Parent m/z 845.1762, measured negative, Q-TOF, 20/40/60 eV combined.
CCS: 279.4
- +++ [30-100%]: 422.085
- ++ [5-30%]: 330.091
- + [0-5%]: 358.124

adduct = [2M-H]-
formula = C18H21N3O5S2
